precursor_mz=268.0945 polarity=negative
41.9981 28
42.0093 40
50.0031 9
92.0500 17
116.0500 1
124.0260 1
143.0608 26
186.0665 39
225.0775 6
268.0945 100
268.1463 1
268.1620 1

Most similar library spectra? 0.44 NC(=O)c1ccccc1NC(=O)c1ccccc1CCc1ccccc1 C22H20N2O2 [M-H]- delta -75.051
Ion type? [M-H]-
Identify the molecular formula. C12H11N7O
Peak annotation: 186.0665 C10H8N3O-, 143.0608 C9H7N2-, 41.9981 CNO-
Proposed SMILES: O=C(NCc1nn[nH]n1)c1ccn(-c2ccccc2)n1
Instrument: Orbitrap ID-X
CE: stepped or merged NCE 20/30/60
